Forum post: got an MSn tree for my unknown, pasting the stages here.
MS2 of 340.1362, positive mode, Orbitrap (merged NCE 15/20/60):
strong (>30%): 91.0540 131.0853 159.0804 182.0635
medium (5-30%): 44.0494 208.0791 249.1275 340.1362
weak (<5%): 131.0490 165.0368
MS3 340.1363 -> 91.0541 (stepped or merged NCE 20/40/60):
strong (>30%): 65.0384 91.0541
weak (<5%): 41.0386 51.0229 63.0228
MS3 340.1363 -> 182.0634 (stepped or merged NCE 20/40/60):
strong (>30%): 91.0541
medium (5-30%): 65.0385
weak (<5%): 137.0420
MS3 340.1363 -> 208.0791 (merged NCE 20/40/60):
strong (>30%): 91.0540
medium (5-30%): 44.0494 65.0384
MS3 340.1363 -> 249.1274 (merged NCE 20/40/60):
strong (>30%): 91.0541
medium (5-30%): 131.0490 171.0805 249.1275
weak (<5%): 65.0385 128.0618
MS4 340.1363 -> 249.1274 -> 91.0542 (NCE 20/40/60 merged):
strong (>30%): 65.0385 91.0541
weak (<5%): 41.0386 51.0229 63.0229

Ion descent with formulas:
C20H22NO2S+ -(C13H15NO2S)-> C7H7+
C20H22NO2S+ -(C11H10O)-> C9H12NOS+
C20H22NO2S+ -(C9H8O)-> C11H14NOS+
Adduct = [M+H]+
Formula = C20H21NO2S
Smiles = CC(Cc1cc2ccccc2o1)NC(=O)CSCc1ccccc1
